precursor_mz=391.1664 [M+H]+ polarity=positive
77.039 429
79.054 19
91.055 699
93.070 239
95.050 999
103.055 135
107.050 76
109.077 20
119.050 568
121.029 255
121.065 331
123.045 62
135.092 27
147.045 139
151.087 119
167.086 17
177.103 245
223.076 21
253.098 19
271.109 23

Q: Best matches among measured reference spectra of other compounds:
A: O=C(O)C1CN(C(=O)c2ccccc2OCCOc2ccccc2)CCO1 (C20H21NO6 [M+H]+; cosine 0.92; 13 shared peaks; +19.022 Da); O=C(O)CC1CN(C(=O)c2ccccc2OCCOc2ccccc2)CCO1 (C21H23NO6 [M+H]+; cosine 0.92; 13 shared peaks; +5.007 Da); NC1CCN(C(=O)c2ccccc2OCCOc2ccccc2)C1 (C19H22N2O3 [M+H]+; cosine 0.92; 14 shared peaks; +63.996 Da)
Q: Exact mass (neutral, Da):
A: 390.1580
Q: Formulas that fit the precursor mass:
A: C16H28ClN4O3P (+0.9 ppm), C23H22N2O4 (+3.0 ppm), C10H22ClF3N10O (-7.0 ppm), C14H32Cl2N4O2S (-8.1 ppm); 122 CHNOPSFCl formulas within 10 ppm
Q: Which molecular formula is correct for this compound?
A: C23H22N2O4
Q: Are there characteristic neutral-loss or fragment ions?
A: 77.039 = phenyl
Q: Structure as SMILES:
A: c1cc(NC(C)=O)ccc1NC(=O)c1ccccc1OCCOc1ccccc1
Q: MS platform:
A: Bruker timsTOF Pro 2
Q: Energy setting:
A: 40 eV
Q: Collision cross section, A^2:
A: 193.2
